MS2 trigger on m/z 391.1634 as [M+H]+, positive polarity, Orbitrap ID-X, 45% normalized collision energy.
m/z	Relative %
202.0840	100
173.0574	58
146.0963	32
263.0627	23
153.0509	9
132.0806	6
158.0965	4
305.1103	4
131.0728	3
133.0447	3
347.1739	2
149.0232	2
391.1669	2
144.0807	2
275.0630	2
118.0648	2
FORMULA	C21H21F3N2O2
GROUPS	tertiary amine; carbamate; benzene ring; piperidine; trifluoromethyl
SMILES	O=C1Nc2ccccc2C2(CCN(CCc3ccc(C(F)(F)F)cc3)CC2)O1
